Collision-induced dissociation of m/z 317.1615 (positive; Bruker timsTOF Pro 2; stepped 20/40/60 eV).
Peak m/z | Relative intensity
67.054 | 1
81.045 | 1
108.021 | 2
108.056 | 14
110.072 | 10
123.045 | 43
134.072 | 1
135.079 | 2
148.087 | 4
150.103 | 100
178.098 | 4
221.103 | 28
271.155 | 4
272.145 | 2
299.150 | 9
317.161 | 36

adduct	[M+H]+
candidate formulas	C16H20N4O3 (+2.2 ppm), C14H25N2O4P (-3.1 ppm), C13H24N4O3S (-8.5 ppm); 36 CHNOPSFCl formulas within 10 ppm
formula	C16H20N4O3
groups	amide, lactam, furan, pyrazole
smiles	C1CC(NC(=O)c2ccc(CC)o2)C(=O)N(c2ccn(C)n2)C1
